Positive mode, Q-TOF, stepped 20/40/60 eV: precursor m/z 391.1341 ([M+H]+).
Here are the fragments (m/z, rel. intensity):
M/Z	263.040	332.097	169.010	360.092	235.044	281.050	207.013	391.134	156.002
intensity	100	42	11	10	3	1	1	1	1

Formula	C19H20ClFN4O2
Groups	amide; benzene ring; pyrrolidine; pyrazole; aryl fluoride; aryl chloride
Smiles	c1(-n2nc(C(=O)N3CCCC3C(=O)NC)c3c2CCC3)ccc(Cl)cc1F
